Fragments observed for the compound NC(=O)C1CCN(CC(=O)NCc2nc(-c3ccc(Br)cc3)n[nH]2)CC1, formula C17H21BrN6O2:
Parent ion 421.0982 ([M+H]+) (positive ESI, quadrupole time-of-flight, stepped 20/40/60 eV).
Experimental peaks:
96.081 21
98.061 13
112.077 10
124.076 15
141.103 100
142.086 6
235.983 6
376.078 15
404.072 23
421.099 50
